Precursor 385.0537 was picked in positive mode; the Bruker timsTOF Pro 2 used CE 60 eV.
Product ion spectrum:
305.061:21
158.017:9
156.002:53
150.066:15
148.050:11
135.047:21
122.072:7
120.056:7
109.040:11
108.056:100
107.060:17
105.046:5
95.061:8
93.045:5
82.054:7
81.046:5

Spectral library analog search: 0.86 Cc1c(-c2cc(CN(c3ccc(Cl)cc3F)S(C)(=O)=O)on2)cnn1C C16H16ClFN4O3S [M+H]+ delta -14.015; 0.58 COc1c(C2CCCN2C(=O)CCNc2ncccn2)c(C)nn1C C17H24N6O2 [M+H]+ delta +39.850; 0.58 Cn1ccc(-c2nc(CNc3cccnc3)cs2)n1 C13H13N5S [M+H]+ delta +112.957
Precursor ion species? [M+H]+
Molecule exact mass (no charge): 384.0459
Identify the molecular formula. C15H14ClFN4O3S
Key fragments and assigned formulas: 305.061 C14H11ClFN4O+, 158.017 C7H6ClFN+, 156.002 C7H4ClFN+, 150.066 C7H8N3O+, 148.050 C7H6N3O+
Tentative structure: Cn1cc(-c2cc(CN(c3ccc(Cl)cc3F)S(C)(=O)=O)on2)cn1
